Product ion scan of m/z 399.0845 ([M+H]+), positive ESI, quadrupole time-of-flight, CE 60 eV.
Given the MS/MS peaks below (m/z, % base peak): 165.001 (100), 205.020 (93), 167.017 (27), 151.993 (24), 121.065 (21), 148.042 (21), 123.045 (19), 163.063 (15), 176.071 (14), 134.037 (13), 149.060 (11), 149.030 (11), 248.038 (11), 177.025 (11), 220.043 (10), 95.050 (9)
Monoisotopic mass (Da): 398.0759
Composition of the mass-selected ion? C20H19N2O3S2+
The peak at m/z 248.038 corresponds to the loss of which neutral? C8H9NS
Neutral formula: C20H18N2O3S2
Anyone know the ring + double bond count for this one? 13
Substructures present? amide; methoxy; thioether; benzene ring; thiazole
Proposed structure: COc1cccc(-c2nc(C(=O)N3CCSc4ccccc43)cs2)c1OC
